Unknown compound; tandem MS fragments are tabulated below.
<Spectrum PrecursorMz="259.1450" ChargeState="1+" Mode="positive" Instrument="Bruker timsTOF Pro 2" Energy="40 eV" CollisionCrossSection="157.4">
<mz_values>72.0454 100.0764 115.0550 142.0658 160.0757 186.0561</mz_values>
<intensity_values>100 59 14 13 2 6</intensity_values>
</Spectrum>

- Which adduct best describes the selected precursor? [M+H]+
- State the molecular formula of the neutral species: C15H18N2O2
- Substructures: carbamate; benzene ring; pyridine
- SMILES: O(C(=O)N(CC)CC)c1cccc2ccc(C)nc12
